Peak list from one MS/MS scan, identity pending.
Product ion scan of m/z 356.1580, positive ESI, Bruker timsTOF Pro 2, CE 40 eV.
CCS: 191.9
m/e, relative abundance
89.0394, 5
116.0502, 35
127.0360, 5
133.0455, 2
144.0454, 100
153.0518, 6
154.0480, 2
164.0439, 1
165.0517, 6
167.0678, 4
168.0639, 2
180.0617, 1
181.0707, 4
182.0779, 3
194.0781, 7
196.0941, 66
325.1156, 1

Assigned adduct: [M+H]+. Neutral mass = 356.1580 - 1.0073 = 355.1507 Da.
Taking C20H19F2N3O from the 57 candidates at 10 ppm (+3.1 ppm error, RDBE 12).
Here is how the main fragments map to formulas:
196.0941 C11H12F2N+, loss of C9H8N2O
194.0781 C11H10F2N+, loss of C9H10N2O
165.0517 C10H7F2+, loss of C10H13N3O
153.0518 C9H7F2+, loss of C11H13N3O
144.0454 C9H6NO+, loss of C11H14F2N2
For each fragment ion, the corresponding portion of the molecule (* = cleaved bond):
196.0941 *C1CCN(C)C1c1ccc(F)c(F)c1
194.0781 *C1CCN(C)C1c1ccc(F)c(F)c1
144.0454 *C(=O)c1ccc(C#N)cc1C
Final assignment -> 4-cyano-N-[2-(3,4-difluorophenyl)-1-methylpyrrolidin-3-yl]-2-methylbenzamide, C20H19F2N3O, Cc1cc(C#N)ccc1C(=O)NC1CCN(C)C1c1ccc(F)c(F)c1
